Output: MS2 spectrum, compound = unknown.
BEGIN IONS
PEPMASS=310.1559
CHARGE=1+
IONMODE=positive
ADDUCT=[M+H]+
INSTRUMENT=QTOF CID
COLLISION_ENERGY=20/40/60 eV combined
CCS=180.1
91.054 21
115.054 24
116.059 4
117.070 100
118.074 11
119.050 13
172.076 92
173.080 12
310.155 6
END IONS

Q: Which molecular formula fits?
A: C18H19N3O2
Q: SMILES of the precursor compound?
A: Cc1ccc(-c2cnc(Cn3ncc4c3CC(O)CC4)o2)cc1
